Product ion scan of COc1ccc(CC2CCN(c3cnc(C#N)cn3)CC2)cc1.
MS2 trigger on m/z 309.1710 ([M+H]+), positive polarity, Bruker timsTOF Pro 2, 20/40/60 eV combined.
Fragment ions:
309.172	100
121.066	27
133.052	15
201.114	7
106.041	6
91.055	4
77.040	2
Ion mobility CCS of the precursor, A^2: 174.1
